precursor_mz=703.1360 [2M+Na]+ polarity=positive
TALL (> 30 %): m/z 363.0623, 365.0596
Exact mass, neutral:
340.0727
Give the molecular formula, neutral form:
C17H13ClN4O2
MS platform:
Bruker timsTOF Pro 2
Energy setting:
40 eV
CCS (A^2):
241.7
